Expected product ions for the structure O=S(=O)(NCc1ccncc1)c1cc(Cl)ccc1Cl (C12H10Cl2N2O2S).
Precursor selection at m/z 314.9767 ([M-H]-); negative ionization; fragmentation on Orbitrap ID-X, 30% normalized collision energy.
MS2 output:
63.9618(3),64.9696(100),144.9610(33),169.0070(5),175.9572(4),208.9228(17),251.0142(6),314.9767(45)
